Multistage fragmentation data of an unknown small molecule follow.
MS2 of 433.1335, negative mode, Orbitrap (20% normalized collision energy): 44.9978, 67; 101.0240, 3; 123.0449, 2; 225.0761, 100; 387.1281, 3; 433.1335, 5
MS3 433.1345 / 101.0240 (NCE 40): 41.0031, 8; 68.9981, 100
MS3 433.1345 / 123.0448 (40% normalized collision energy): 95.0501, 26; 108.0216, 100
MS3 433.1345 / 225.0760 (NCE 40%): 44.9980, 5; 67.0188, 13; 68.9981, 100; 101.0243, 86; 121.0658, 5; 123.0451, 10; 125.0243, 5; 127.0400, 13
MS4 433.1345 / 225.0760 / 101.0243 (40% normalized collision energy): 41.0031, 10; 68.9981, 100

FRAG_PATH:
C18H25O12-, minus C14H20O9 gives C4H5O3-
C18H25O12-, minus C11H18O10 gives C7H7O2-
C18H25O12-, minus C7H12O7 gives C11H13O5-, minus C7H8O2 gives C4H5O3-
1. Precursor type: [M+HCOO]-
2. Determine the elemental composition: C17H24O10
3. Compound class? Prenol lipids / Terpene glycosides
4. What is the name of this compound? 7-Ketologanin
5. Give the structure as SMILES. COC(=O)C1=COC(OC2OC(CO)C(O)C(O)C2O)C2C(C)C(=O)CC12
6. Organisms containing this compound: Lonicera caerulea, Lonicera tatarica
